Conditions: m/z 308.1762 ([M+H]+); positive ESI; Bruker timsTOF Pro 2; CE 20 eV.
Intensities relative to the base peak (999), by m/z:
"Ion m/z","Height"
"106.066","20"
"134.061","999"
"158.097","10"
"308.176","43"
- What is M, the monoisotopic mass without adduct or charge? 307.1685
- Formulas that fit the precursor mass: C11H23ClFN7 (+0.6 ppm), C19H21N3O (+1.5 ppm), C9H22FN9S (-4.5 ppm), C12H18FN9 (+6.5 ppm), C13H26ClN3O3 (+8.6 ppm); 17 CHNOPSFCl formulas within 10 ppm
- Neutral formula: C19H21N3O
- Precursor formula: C19H22N3O+
- Give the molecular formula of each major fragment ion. 134.061 C8H8NO+
- Functional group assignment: amide; benzene ring; pyridine; indole
- What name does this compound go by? N-[2-(7-methyl-1H-indol-3-yl)ethyl]-3-(pyridin-2-yl)propanamide
- What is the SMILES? Cc1cccc2c(CCNC(=O)CCc3ccccn3)c[nH]c12
